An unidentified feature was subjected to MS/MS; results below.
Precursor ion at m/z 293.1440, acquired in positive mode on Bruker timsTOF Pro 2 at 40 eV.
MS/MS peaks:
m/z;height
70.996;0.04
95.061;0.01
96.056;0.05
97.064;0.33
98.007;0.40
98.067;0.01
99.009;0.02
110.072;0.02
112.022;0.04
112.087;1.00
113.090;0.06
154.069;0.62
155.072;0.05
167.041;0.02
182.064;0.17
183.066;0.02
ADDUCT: [M+H]+
NEUTRAL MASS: 292.1358
PRECURSOR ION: C14H21N4OS+
FRAGMENTS: 182.064 C9H12NOS+; 154.069 C8H12NS+; 112.087 C5H10N3+; 98.007 C4H4NS+; 96.056 C4H6N3+
FORMULA: C14H20N4OS
RDBE: 7
GROUPS: amide, pyrazole, thiazole
SMILES: CC(C)(C)c1nc(CC(=O)N(C)c2ccn(C)n2)cs1
